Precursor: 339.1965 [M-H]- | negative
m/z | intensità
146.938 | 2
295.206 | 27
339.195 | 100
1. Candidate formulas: C22H28O3 (-0.2 ppm), C12H26F2N6O3 (+1.0 ppm), C16H34Cl2N2O (-3.1 ppm); 15 CHNOPSFCl formulas within 5 ppm
2. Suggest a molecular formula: C22H28O3
3. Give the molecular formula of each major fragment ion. 295.206 C21H27O-
4. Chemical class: Phenylpropanoids and polyketides > Stilbenes
5. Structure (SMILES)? CCCCCCCc1ccc(CCc2cccc(O)c2C(=O)O)cc1
6. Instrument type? Orbitrap ID-X
7. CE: NCE 20
